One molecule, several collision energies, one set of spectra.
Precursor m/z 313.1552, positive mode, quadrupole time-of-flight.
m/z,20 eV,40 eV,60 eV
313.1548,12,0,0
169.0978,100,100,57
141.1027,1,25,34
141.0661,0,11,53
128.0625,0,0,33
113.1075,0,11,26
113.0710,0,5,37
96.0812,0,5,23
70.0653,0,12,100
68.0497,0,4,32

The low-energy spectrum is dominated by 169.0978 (C8H13N2O2+), the high-energy spectrum by 70.0653 (C4H8N+).
ADDUCT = [M+H]+
FORMULA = C18H20N2O3
SMILES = CCN1CCN(CCOc2ccc3ccccc3c2)C(=O)C1=O
